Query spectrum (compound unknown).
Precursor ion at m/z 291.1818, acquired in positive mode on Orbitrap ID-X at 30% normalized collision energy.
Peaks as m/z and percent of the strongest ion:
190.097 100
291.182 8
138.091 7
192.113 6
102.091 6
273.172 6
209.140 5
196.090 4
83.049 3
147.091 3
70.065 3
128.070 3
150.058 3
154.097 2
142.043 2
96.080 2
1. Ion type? [M+H]+
2. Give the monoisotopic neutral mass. 290.1743
3. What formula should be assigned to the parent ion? C15H23N4O2+
4. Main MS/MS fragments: 192.113 C10H14N3O+; 190.097 C10H12N3O+; 138.091 C8H12NO+
5. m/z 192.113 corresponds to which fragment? C10H14N3O+
6. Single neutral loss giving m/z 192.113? C5H9NO
7. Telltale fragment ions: 70.065 = pyrrolinium (proline/pyrrolidine immonium)
8. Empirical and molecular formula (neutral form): C15H22N4O2
9. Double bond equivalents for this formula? 7
10. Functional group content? methoxy; aniline nitrogen; urea; pyridine; pyrrolidine
11. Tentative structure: COC1CCN(C(=O)NC2CCN(c3ccccn3)C2)C1
